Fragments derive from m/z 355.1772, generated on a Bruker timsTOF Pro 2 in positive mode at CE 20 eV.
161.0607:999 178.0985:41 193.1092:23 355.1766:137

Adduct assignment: [M+H]+
Neutral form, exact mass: 354.1692
Formula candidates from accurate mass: C14H25F3N4OS (-0.5 ppm), C19H22N4O3 (+2.1 ppm), C16H28F2O4S (+6.5 ppm); 51 CHNOPSFCl formulas within 10 ppm
Identify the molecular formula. C19H22N4O3
State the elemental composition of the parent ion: C19H23N4O3+
Mass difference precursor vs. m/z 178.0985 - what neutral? C10H11NO2
Structure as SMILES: COc1ccc2oc(CNC3CCCN(c4ncc[nH]c4=O)C3)cc2c1
